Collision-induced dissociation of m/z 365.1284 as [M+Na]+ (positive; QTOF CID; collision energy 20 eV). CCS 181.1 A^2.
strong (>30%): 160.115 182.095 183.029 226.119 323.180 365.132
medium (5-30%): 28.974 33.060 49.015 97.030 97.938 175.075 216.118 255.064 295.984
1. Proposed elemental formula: C19H22N2O2S
2. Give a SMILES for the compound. Cc1ccc(CN(C(=O)CS(=O)c2ccc(C)cn2)C2CC2)cc1
